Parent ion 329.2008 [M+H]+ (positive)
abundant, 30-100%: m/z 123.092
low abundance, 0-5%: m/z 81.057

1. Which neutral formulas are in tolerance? C15H28N4O2S (+0.7 ppm), C12H29FN4O3S (-2.8 ppm), C20H25FN2O (-4.8 ppm), C11H28N4O7 (-6.9 ppm); 22 CHNOPSFCl formulas within 10 ppm
2. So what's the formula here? C15H28N4O2S
3. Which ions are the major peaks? 123.092 C7H11N2+, 81.057 C5H7N+
4. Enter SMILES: Cn1nc(C)c(CN2CCC(NS(=O)(=O)CCC)CC2)c1C
5. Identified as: N-{1-[(1,3,5-trimethyl-1H-pyrazol-4-yl)methyl]piperidin-4-yl}propane-1-sulfonamide
6. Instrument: Bruker timsTOF Pro 2
7. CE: 60 eV
8. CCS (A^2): 248.4
